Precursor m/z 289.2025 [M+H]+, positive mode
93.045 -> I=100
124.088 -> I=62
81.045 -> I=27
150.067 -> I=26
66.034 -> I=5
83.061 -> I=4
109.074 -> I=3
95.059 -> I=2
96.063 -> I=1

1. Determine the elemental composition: C16H24N4O
2. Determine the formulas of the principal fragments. 150.067 C7H8N3O+, 124.088 C6H10N3+, 93.045 C5H5N2+, 81.045 C4H5N2+, 66.034 C4H4N+
3. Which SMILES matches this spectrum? CN(Cc1cnccn1)C(=O)NC1CC1C1CCCCC1
4. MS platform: Bruker timsTOF Pro 2
5. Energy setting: 40 eV
6. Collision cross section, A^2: 176.5
